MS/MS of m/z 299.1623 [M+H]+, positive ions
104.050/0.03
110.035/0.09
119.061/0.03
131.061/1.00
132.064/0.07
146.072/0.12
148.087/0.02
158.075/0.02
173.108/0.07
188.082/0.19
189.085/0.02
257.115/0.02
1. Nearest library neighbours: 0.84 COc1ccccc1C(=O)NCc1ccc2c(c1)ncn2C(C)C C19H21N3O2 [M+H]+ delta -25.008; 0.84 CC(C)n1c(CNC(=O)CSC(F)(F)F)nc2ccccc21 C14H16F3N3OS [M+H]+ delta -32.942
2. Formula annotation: C15H18N6O
3. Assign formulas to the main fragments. 188.082 C10H10N3O+; 173.108 C11H13N2+; 146.072 C8H8N3+; 131.061 C8H7N2+; 119.061 C7H7N2+; 110.035 C4H4N3O+
4. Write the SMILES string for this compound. n1(CC(=O)NCc2nc3ccccc3n2C(C)C)cncn1
5. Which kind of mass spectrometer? Bruker timsTOF Pro 2
6. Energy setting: 40 eV
7. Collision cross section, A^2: 170.0
